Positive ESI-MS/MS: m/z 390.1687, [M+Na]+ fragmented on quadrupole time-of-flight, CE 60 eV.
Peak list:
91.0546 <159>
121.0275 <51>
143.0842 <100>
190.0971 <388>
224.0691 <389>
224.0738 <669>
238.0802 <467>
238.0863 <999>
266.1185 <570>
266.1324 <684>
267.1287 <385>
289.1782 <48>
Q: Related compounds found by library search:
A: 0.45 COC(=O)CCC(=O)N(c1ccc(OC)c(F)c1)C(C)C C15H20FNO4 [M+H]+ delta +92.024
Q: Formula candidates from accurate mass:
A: C16H31Cl2N3O2 (+0.4 ppm), C22H25NO4 (+3.1 ppm), C17H34ClNOS2 (+6.7 ppm); 54 CHNOPSFCl formulas within 10 ppm
Q: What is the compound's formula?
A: C22H25NO4
Q: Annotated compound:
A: 4-methyl-1-[4-(oxan-4-yloxy)benzoyl]-1,2,3,4-tetrahydroquinolin-8-ol
Q: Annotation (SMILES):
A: CC1CCN(C(=O)c2ccc(OC3CCOCC3)cc2)c2c(O)cccc21
